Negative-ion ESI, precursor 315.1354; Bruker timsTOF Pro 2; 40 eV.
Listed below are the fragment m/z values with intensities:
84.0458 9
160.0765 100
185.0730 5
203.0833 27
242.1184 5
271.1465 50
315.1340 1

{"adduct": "[M-H]-", "neutral_losses": "CO2 (carbon dioxide) to 271.1465", "formula": "C17H20N2O4", "groups": "carboxylic acid; amide; lactam; benzene ring; pyrrolidine", "name": "3-methyl-1-[3-(2-oxopyrrolidin-1-yl)benzoyl]pyrrolidine-3-carboxylic acid", "smiles": "CC1(C(=O)O)CCN(C(=O)c2cccc(N3CCCC3=O)c2)C1"}
